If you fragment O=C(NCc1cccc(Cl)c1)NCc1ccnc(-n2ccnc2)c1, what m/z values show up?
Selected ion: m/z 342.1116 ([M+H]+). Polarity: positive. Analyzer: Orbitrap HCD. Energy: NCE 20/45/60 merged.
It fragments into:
m/e	I	ion
151.0502	5
158.0713	4	C9H8N3+
159.0790	23	C9H9N3+
165.0659	12
174.0663	7
175.0981	9	C9H11N4+
201.0772	100	C10H9N4O+
342.1117	35	C17H17ClN5O+
